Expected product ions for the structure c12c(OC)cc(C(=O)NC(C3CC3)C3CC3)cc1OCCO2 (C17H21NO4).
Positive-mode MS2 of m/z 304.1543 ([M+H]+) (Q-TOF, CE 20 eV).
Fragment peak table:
304.155  74 C17H22NO4+
210.077  4 C10H12NO4+
193.050  100 C10H9O4+
167.071  3 C9H11O3+
95.086  64 C7H11+
93.070  4 C7H9+
67.054  6 C5H7+
